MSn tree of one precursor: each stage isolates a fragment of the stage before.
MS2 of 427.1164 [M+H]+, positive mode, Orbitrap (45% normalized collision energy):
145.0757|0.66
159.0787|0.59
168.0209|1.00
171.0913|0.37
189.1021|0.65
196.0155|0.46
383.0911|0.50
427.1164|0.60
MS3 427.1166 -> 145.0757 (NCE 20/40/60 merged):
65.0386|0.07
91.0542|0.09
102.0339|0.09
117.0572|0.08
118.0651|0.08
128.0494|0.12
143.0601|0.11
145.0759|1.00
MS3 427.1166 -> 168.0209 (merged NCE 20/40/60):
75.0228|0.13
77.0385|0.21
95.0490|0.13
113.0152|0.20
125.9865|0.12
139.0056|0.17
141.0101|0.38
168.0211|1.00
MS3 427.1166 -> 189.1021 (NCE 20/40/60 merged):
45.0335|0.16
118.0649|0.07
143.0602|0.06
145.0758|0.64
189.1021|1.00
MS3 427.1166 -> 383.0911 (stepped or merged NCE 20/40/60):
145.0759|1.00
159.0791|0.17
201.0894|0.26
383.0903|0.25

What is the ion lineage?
C21H20ClN4O4+ -(C13H13N3O3)-> C8H7ClNO+
C21H20ClN4O4+ -(C2H4O)-> C19H16ClN4O3+
Composition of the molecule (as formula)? C21H19ClN4O4
Output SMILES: O=C1COc2ccc(Cl)cc2N1Cc1nc(-c2ccc(N3CCOCC3)cc2)no1
Name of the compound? 6-CHLORO-4-({3-[4-(MORPHOLIN-4-YL)PHENYL]-1,2,4-OXADIAZOL-5-YL}METHYL)-3,4-DIHYDRO-2H-1,4-BENZOXAZIN-3-ONE
